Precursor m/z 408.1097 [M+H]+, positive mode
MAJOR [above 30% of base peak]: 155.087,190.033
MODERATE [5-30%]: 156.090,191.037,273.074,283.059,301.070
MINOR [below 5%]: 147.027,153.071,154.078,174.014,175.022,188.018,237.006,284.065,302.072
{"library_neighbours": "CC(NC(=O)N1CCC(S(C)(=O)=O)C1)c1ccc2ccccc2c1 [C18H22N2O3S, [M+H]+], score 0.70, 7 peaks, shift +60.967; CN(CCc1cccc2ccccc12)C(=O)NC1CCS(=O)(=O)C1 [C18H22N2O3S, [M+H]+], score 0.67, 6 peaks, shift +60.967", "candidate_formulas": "C23H21NO2S2 (+2.6 ppm), C12H23FNO11P (+7.7 ppm), C15H20F3N5OS2 (-9.1 ppm); 178 CHNOPSFCl formulas within 10 ppm", "formula": "C23H21NO2S2", "fragments": "301.070 C20H13OS+; 190.033 C10H8NOS+; 188.018 C10H6NOS+; 174.014 C10H6OS+; 155.087 C12H11+", "smiles": "CC(NC(=O)c1sc2ccccc2c1CS(C)=O)c1ccc2ccccc2c1", "instrument": "Bruker timsTOF Pro 2", "collision_energy": "40 eV", "ccs": "201.3"}
